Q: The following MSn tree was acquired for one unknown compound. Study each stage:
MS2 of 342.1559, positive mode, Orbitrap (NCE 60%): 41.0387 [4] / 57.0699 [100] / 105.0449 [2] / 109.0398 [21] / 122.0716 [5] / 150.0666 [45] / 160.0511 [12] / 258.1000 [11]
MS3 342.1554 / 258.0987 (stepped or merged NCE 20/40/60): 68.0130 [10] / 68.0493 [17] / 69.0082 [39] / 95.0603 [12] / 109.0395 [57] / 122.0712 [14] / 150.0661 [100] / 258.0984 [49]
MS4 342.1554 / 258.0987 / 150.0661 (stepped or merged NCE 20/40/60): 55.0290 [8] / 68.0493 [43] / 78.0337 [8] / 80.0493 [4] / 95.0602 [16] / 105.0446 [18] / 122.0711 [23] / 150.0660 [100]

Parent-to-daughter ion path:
C17H20N5O3+, minus C5H8O gives C12H12N5O2+, minus C5H4N2O gives C7H8N3O+
Adduct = [M+H]+
Formula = C17H19N5O3
Smiles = Cc1cc(=O)nc(-n2nc(-c3ccco3)cc2NC(=O)C(C)(C)C)[nH]1
Name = N-(3-(furan-2-yl)-1-(4-methyl-6-oxo-1,6-dihydropyrimidin-2-yl)-1H-pyrazol-5-yl)pivalamide
